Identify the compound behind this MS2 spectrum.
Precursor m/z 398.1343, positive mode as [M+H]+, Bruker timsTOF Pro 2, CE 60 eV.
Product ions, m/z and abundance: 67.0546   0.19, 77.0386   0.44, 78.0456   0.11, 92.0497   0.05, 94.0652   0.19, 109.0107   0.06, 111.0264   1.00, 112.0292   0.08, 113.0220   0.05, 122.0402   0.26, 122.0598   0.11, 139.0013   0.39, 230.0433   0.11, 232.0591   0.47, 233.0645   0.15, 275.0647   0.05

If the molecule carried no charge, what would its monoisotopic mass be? 397.1260. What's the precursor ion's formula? C21H21FN3O2S+. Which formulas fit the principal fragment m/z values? 275.0647 C14H12FN2OS+; 232.0591 C13H11FNS+; 230.0433 C13H9FNS+; 122.0598 C7H8NO+; 109.0107 C6H5S+; 94.0652 C6H8N+; 92.0497 C6H6N+; 77.0386 C6H5+. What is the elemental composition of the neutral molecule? C21H20FN3O2S. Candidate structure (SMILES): Cc1ccn(CC(=O)NC2CCCc3nc(-c4ccc(F)cc4)sc32)c(=O)c1.
